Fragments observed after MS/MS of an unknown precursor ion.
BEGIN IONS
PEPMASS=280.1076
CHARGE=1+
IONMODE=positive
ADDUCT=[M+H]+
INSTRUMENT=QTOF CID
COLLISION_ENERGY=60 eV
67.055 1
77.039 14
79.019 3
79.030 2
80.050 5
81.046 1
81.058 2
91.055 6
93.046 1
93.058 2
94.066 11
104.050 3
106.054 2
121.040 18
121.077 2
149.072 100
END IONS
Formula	C11H13F4N3O
Smiles	O=C(NCC(F)(F)C(F)F)c1[nH]nc2c1CCCC2
